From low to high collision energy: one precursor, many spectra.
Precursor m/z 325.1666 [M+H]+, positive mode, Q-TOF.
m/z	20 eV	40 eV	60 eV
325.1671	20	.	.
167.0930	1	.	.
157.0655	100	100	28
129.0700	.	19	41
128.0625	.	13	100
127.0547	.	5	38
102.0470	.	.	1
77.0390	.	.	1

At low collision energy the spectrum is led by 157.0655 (C11H9O+); at high energy, 128.0625 (C10H8+) takes over.
fragments	157.0655 C11H9O+; 129.0700 C10H9+; 128.0625 C10H8+; 127.0547 C10H7+
formula	C18H20N4O2
smiles	O=C(c1ccc2c(c1)CCC=C2)N1CCCCC1c1nc(=O)[nH][nH]1
